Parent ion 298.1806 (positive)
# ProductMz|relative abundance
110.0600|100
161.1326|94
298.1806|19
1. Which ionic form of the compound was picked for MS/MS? [M+H]+
2. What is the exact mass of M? 297.1729
3. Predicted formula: C19H23NO2
4. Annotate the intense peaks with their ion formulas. 161.1326 C12H17+, 110.0600 C6H8NO+
5. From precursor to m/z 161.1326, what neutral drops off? C7H7NO2
6. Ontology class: Monoterpenoids
7. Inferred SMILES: CC(C)Cc1ccc(C(C)C(=O)OCc2ccccn2)cc1
8. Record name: ibuprofen piconol
9. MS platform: Orbitrap ID-X
10. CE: 20% (normalized)
